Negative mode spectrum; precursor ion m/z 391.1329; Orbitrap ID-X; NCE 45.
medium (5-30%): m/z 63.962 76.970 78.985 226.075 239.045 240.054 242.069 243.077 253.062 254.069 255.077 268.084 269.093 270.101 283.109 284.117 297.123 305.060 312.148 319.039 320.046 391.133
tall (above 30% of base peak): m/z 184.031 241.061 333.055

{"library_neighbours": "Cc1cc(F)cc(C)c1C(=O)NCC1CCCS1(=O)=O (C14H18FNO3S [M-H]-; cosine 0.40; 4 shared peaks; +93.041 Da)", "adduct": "[M-H]-", "neutral_mass": "392.1406", "candidate_formulas": "C14H31Cl2N2O4P (+0.8 ppm), C19H24N2O5S (-1.1 ppm), C15H20F4N6S (-1.2 ppm); 72 CHNOPSFCl formulas within 5 ppm", "formula": "C19H24N2O5S", "smiles": "CCCOc1ccc(C(=O)Nc2cccc(NS(C)(=O)=O)c2)cc1OCC"}
